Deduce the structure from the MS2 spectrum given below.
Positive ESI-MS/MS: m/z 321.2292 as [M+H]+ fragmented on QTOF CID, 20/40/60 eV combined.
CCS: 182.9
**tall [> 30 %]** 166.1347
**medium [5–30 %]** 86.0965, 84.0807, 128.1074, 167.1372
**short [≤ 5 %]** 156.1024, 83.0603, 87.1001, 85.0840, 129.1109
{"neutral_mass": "320.2212", "precursor_ion": "C17H29N4O2+", "fragments": "166.1347 C9H16N3+; 156.1024 C8H14NO2+; 128.1074 C7H14NO+; 86.0965 C5H12N+; 84.0807 C5H10N+", "diagnostic_ions": "86.0965 = leucine/isoleucine immonium; 84.0807 = tetrahydropyridinium (piperidine type)", "formula": "C17H28N4O2", "rdbe": "6", "groups": "amide; piperidine; pyrazole", "smiles": "C(CC(C)C)(NC(C)=O)C(=O)N1CCC(c2c[nH]nc2C)CC1"}
